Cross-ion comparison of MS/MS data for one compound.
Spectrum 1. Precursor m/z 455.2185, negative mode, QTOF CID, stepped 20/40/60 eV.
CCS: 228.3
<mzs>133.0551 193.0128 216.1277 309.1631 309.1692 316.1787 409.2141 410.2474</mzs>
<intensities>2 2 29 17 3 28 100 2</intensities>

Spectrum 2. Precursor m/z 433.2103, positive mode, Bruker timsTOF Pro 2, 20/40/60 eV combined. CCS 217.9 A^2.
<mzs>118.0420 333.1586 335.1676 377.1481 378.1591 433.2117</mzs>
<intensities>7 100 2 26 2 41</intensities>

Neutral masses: 410.2203 from 455.2185 as [M+HCOO]-, 410.2211 from 433.2103 as [M+Na]+.
- What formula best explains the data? C24H30N2O4
- Major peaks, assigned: from the [M+Na]+ precursor, 377.1481 C20H22N2NaO4+; 333.1586 C21H21N2O2+; 118.0420 C8H6O+
- Structure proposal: CC(C)(C)OC(=O)N1CCC(NC(=O)c2ccc(COc3ccccc3)cc2)CC1
